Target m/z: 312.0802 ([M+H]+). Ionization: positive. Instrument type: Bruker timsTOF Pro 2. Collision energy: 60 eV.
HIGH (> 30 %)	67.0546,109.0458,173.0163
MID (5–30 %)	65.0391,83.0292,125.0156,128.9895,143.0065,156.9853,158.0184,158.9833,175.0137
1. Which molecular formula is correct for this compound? C15H15ClFNO3
2. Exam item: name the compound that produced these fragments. methyl 2-(4-chloro-3-fluorophenyl)-2-[(cyclopent-3-en-1-yl)formamido]acetate
3. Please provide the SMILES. COC(=O)C(NC(=O)C1CC=CC1)c1ccc(Cl)c(F)c1
